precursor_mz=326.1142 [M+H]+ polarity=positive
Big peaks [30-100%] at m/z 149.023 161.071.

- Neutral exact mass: 325.1063
- State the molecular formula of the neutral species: C17H15N3O4
- Which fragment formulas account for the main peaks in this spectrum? 161.071 C9H9N2O+, 149.023 C8H5O3+
- What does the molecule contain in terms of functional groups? amide; benzene ring; furan; pyrazole
- Structure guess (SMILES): Cn1nc(CNC(=O)c2ccc3c(c2)OCO3)cc1-c1ccco1
- Instrument: Orbitrap ID-X
- Which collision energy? NCE 30
